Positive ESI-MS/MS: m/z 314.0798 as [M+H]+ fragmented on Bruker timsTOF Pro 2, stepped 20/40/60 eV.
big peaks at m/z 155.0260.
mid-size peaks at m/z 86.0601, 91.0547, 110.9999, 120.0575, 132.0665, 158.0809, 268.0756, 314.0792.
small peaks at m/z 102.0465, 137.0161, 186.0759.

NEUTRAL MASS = 313.0717
FORMULA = C14H16ClNO5
RDBE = 7
GROUPS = carboxylic acid; amide; benzene ring; morpholine; aryl chloride
SMILES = CC(Oc1ccccc1Cl)C(=O)N1CCOCC1C(=O)O
